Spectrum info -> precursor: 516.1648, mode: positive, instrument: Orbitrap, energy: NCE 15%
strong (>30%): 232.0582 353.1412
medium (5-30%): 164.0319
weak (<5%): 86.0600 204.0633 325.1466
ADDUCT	[M+H]+
CANDIDATE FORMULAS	C16H31F5N5O2PS2 (-0.3 ppm), C27H25ClF3N3O2 (-2.4 ppm), C18H34F4NO5PS2 (+4.5 ppm), C24H26ClF4N3O3 (-4.6 ppm); 204 CHNOPSFCl formulas within 5 ppm
FORMULA	C27H25ClF3N3O2
CLASS	Phenylpropanoids and polyketides > Stilbenes
SMILES	CC(NC(=O)C(C)(C)Oc1ccc(C(F)(F)F)cn1)C(Cc1ccc(Cl)cc1)c1cccc(C#N)c1
